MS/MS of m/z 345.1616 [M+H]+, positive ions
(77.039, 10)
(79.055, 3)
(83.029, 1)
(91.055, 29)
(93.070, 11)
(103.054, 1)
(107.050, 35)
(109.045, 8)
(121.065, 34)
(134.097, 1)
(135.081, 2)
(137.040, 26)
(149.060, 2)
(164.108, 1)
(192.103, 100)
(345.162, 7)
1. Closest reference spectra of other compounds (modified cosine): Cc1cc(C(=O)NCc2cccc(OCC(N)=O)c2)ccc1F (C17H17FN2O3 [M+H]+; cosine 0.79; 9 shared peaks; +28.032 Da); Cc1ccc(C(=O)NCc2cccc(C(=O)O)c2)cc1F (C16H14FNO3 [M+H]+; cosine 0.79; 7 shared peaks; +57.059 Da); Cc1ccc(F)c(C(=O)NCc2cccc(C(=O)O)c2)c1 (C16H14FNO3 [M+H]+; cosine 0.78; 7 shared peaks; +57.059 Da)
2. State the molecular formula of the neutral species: C19H21FN2O3
3. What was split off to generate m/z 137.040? C11H16N2O2
4. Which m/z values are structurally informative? 109.045 = fluorobenzyl; 91.055 = benzyl/tropylium; 77.039 = phenyl
5. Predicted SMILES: O=C(NCc1cccc(OCC(=O)NCC)c1)c1cc(C)ccc1F
6. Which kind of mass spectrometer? Bruker timsTOF Pro 2
7. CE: stepped 20/40/60 eV
8. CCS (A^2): 173.1
